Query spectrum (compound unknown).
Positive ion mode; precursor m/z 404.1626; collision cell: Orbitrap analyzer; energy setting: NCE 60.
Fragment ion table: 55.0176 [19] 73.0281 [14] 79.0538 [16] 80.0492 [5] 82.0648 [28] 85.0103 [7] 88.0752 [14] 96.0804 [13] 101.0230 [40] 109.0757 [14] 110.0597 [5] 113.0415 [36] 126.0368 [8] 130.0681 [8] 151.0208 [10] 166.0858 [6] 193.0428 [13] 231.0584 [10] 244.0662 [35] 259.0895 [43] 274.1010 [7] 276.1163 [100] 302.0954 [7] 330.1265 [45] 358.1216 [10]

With [M+H]+ as the ion type, we get M = 404.1626 - 1.0073 = 403.1553.
Against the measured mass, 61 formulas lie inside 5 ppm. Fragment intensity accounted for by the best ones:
C14H26N7O3PS -0.6 ppm, 100%
C13H22FN9O3S +0.7 ppm, 100%
C20H25N3O4S -3.1 ppm, 100%
Rather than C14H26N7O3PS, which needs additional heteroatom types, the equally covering C20H25N3O4S is selected (-3.1 ppm, RDBE 10).
Fragment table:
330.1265 C17H20N3O2S+, loss of C3H6O2
276.1163 C14H18N3OS+, loss of C6H8O3
259.0895 C14H15N2OS+, loss of C6H11NO3
244.0662 C13H12N2OS+, loss of C7H14NO3
101.0230 C4H5O3+, loss of C16H21N3OS
These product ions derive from CCOC(=O)CCC(=O)N1CCC(c2nnc(-c3ccccc3OC)s2)CC1, molecular formula C20H25N3O4S.
